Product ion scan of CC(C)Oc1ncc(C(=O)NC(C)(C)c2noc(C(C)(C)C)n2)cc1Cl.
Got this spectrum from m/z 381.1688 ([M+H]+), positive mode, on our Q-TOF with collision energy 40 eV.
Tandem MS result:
strong: 155.9855 [C6H3ClNO2+]
medium: 127.9903 [C5H3ClNO+]	173.0120 [C6H6ClN2O2+]
weak: 167.1188 [C9H15N2O+]
Ion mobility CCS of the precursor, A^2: 200.8
